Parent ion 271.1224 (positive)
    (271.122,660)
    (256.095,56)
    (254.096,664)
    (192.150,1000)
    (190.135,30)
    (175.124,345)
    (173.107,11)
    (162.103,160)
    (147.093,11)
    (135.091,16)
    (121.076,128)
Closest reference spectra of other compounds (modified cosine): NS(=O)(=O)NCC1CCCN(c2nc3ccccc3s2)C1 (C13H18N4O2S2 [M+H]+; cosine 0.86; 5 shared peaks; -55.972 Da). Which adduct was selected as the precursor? [M+H]+. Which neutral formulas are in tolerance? C11H18N4O2S (+0.3 ppm), C8H16F2N4O4 (+4.3 ppm), C9H23N2O3PS (-5.8 ppm), C16H15FN2O (-6.4 ppm), C11H15FN4O3 (+8.5 ppm); 23 CHNOPSFCl formulas within 10 ppm. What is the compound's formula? C11H18N4O2S. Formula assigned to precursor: C11H19N4O2S+. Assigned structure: Cc1cccc(N2CCC(NS(N)(=O)=O)CC2)n1. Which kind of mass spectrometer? Bruker timsTOF Pro 2. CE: 20 eV. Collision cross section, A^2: 154.2.
